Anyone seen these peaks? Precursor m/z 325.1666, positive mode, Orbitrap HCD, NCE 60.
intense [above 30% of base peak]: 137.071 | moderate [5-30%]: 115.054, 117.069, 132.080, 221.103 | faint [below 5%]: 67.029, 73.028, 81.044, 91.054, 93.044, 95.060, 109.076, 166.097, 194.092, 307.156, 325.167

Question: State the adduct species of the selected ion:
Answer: [M+H]+
Question: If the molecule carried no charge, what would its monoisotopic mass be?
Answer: 324.1586
Question: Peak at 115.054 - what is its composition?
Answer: C9H7+
Question: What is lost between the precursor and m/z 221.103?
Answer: C8H8
Question: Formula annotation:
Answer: C18H20N4O2
Question: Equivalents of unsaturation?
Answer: 11
Question: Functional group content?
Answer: amide, benzene ring, morpholine, pyrimidine
Question: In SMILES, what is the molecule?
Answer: C1CN(c2cc(C(=O)N3CCc4ccccc4C3)ncn2)CCO1
